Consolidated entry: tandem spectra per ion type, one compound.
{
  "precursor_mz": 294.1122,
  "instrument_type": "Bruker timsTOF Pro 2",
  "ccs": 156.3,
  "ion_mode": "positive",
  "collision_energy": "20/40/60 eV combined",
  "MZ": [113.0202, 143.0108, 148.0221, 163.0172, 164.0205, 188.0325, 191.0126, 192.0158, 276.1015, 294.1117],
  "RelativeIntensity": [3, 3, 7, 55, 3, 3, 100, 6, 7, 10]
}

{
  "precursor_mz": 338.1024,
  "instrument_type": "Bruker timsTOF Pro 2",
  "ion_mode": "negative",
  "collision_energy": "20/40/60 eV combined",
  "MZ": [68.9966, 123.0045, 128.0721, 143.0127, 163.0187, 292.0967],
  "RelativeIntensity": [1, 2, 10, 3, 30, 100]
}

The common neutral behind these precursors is 293.1049 from 294.1122 as [M+H]+; 293.1042 from 338.1024 as [M+HCOO]-.
1. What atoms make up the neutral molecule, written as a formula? C13H15F4NO2
2. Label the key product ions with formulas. from the [M+HCOO]- precursor, 292.0967 C13H14F4NO2-, 128.0721 C6H10NO2-
3. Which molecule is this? 4-fluoro-N-[(2S)-1-hydroxy-3-methylbutan-2-yl]-2-(trifluoromethyl)benzamide
4. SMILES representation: CC(C)C(CO)NC(=O)c1ccc(F)cc1C(F)(F)F
